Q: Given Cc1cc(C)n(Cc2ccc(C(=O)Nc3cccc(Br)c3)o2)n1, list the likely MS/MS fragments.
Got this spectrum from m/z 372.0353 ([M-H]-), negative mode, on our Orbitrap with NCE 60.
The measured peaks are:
# > 30 %
95.0605
# 5–30 %
78.9180 107.0605 135.0553
# ≤ 5 %
94.0289
